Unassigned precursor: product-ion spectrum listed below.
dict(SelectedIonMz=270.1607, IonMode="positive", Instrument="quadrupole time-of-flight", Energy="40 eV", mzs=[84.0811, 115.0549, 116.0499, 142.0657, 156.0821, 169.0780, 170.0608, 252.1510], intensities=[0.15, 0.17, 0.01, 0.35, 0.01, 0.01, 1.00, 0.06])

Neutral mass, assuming [M+H]+: 270.1607 - 1.0073 = 269.1534 Da.
Candidates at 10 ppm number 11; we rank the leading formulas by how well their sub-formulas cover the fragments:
C16H19N3O +2.3 ppm, 100%
C9H16FN9 +8.0 ppm, 97%
C8H23N5O3S +4.7 ppm, 90%
C8H21ClFN7 +1.2 ppm, 66%
C11H19F4N3 +7.1 ppm, 65%
Note: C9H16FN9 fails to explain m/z 252.1510, but C16H19N3O accounts for it as C16H18N3+.
Scoring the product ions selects C16H19N3O (mass error +2.3 ppm, RDBE 9).
The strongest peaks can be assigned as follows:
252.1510 C16H18N3+, loss of water (H2O)
170.0608 C11H8NO+, loss of C5H12N2
142.0657 C10H8N+, loss of C6H12N2O
84.0811 C5H10N+, loss of C11H10N2O
Rough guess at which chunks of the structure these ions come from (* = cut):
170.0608 *C(=O)c1cccc2ccc(C)nc12
142.0657 *c1cccc2ccc(C)nc12
Record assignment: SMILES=Cc1ccc2cccc(C(=O)N3CCCC3CN)c2n1; formula=C16H19N3O
